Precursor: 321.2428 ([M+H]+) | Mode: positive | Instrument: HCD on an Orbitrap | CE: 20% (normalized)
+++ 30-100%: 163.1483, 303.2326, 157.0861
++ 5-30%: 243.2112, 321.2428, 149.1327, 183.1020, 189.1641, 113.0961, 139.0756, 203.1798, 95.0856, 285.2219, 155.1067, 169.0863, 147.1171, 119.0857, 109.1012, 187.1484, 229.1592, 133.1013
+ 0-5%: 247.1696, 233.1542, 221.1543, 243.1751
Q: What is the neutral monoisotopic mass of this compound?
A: 320.2351
Q: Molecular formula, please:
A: C20H32O3
Q: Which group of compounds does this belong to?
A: Prenol lipids / Diterpenoids
Q: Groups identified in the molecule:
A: carboxylic acid
Q: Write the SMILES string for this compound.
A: CC1=CCC2C(C)(C)CCCC2(C)C12CCC(C)(CC(=O)O)O2
Q: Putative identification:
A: Grindelic acid
Q: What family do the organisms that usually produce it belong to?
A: Asteraceae
